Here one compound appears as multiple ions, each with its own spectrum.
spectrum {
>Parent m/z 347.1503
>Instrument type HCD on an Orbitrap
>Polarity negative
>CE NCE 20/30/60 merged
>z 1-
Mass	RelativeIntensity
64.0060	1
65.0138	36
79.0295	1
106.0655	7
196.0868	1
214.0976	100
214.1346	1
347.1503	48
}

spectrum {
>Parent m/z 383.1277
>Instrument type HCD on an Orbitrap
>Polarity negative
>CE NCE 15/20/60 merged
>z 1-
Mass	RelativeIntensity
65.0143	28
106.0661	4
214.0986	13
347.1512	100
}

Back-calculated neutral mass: 348.1576 from 347.1503 as [M-H]-, 348.1583 from 383.1277 as [M+Cl]-.
formula: C20H20N4O2
fragments: from the [M-H]- precursor, 214.0976 C12H12N3O-, 106.0655 C7H8N-
smiles: Cc1ccccc1NC(=O)c1cc(C(=O)Nc2ccccc2C)n(C)n1
